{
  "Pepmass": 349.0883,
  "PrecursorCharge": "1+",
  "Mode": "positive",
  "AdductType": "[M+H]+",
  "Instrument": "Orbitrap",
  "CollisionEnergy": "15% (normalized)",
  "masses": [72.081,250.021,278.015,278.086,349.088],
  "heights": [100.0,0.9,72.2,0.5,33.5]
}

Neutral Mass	348.0812
Candidate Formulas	C16H17ClN4OS (-0.4 ppm), C16H16F4O2S (+0.9 ppm), C13H15ClF2N4O3 (+2.7 ppm), C13H23ClF2O2S2 (+4.1 ppm); 56 CHNOPSFCl formulas within 5 ppm
Formula	C16H17ClN4OS
Precursor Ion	C16H18ClN4OS+
Fragments	278.015 C12H9ClN3OS+; 72.081 C4H10N+
Neutral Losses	C4H9N (pyrrolidine) to 278.015
Groups	tertiary amine; benzene ring; pyrrolidine; thiazole; aryl chloride
Smiles	Cc1nc2sc(C(c3ccccc3Cl)N3CCCC3)c(O)n2n1
